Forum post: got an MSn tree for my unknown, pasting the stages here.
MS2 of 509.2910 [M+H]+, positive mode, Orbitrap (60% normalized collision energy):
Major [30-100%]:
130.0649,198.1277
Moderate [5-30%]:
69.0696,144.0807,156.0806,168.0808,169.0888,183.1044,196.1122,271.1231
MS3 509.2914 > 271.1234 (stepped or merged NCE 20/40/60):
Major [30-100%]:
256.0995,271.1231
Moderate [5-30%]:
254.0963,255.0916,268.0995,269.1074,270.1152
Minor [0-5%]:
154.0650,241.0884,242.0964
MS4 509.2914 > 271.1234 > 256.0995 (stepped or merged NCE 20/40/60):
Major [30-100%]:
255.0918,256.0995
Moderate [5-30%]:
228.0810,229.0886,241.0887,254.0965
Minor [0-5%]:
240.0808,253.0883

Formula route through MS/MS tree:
C32H37N4O2+ -(C13H22N2O2)-> C19H15N2+ -(CH3)-> C18H12N2+
{"formula": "C32H36N4O2", "class": "Organoheterocyclic compounds > Indoles and derivatives > Pyrroloindoles", "name": "Amauromine", "smiles": "C=CC(C)(C)C12CC3C(=O)N4C(CC5(C(C)(C)C=C)c6ccccc6NC45)C(=O)N3C1Nc1ccccc12"}
